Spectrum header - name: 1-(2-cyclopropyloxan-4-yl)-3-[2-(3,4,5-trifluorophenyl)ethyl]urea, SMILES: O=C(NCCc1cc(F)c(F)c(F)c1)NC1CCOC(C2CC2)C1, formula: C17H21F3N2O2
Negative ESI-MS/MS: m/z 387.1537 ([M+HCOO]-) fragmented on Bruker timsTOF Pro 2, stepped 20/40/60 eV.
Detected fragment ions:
{"mz": [113.072, 145.028, 183.114, 341.147, 387.153],
 "intensity": [27, 74, 999, 102, 727],
 "label": ["C5H9N2O-", "C7H4F3-", "C9H15N2O2-", "C17H20F3N2O2-", ""]}
CCS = 188.6
